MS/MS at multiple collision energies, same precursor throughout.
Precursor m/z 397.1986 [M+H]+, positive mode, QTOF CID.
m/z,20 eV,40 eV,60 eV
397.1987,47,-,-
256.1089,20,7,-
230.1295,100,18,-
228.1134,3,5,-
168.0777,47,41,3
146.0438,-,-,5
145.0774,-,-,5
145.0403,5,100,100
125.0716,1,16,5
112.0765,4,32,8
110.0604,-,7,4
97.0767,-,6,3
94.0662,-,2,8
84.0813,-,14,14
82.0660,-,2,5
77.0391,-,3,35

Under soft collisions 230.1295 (C13H16N3O+) leads; under hard collisions 145.0403 (C8H5N2O+) leads.
FRAGMENTS	256.1089 C14H14N3O2+; 230.1295 C13H16N3O+; 168.0777 C7H10N3O2+; 145.0403 C8H5N2O+; 125.0716 C6H9N2O+; 112.0765 C6H10NO+; 84.0813 C5H10N+; 77.0391 C6H5+
FORMULA	C20H24N6O3
SMILES	Cc1noc(CCCNC(=O)N2CCC(c3nc(-c4ccccc4)no3)CC2)n1
